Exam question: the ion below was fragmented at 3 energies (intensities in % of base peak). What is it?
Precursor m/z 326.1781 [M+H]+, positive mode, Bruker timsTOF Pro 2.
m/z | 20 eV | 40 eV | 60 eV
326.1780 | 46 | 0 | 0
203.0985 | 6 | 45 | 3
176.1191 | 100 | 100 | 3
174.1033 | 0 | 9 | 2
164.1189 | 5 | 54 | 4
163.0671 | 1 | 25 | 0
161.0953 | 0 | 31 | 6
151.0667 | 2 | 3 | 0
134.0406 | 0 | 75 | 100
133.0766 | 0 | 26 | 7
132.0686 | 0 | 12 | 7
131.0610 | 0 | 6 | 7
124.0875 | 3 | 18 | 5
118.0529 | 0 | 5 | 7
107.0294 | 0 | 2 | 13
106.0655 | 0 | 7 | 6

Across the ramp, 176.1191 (C10H14N3+) is the base peak at the low end and 134.0406 (C8H5FN+) at the high end.
Identify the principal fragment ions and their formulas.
203.0985 C12H12FN2+, 176.1191 C10H14N3+, 164.1189 C9H14N3+, 163.0671 C9H8FN2+, 161.0953 C9H11N3+, 134.0406 C8H5FN+, 133.0766 C8H9N2+, 124.0875 C6H10N3+
Which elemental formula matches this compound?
C18H20FN5
Best-matching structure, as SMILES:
CN(C)c1ccc(C2CCCN2Cc2cc(F)ccc2C#N)nn1
Structure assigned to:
2-({2-[6-(dimethylamino)pyridazin-3-yl]pyrrolidin-1-yl}methyl)-4-fluorobenzonitrile
